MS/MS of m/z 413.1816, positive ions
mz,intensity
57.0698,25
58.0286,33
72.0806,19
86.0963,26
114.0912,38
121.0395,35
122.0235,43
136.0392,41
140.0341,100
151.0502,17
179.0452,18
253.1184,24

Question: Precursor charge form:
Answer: [M+H]+
Question: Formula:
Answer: C21H24N4O5
Question: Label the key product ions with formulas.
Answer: 151.0502 C7H7N2O2+; 136.0392 C7H6NO2+; 121.0395 C6H5N2O+; 114.0912 C6H12NO+; 86.0963 C5H12N+; 72.0806 C4H10N+; 58.0286 C2H4NO+; 57.0698 C4H9+
Question: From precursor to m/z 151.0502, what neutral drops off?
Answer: C14H18N2O3
Question: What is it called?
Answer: N-(BUTAN-2-YL)-2-{3-[3-(3,4-DIMETHOXYPHENYL)-1,2,4-OXADIAZOL-5-YL]-2-OXO-1,2-DIHYDROPYRIDIN-1-YL}ACETAMIDE
Question: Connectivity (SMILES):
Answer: CCC(C)NC(=O)Cn1cccc(-c2nc(-c3ccc(OC)c(OC)c3)no2)c1=O
Question: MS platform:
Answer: Orbitrap ID-X
Question: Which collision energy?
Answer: NCE 60
